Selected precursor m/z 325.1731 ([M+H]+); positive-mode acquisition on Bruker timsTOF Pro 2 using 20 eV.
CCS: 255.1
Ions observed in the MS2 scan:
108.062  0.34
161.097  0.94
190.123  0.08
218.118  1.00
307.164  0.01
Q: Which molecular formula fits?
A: C17H22F2N2O2
Q: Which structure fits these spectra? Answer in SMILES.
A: CC(C)(C)c1ccc(C(=O)NCC(=O)N2CCC2C(F)F)cc1
